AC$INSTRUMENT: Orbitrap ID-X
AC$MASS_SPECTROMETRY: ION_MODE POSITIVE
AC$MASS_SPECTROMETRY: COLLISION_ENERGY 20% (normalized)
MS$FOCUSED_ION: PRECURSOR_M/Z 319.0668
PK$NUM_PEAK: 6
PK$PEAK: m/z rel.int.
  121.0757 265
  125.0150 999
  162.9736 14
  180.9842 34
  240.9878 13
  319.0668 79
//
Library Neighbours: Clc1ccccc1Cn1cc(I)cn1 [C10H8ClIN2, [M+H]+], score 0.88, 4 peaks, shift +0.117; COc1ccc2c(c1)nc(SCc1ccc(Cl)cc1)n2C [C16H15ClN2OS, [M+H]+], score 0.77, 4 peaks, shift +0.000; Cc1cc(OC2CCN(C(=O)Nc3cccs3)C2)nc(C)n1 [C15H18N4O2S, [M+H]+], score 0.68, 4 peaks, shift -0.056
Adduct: [M+H]+
Candidate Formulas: C16H15ClN2OS (+0.5 ppm), C8H10F4N4O5 (+2.5 ppm), C10H16F2O7S (+3.3 ppm); 36 CHNOPSFCl formulas within 5 ppm
Formula: C16H15ClN2OS
Fragments: 125.0150 C7H6Cl+, 121.0757 C7H9N2+
Smiles: N(=Cc1ccccc1)NC(=O)CSCc1ccc(Cl)cc1
Name: N'-benzylidene-2-[(4-chlorobenzyl)sulfanyl]acetohydrazide
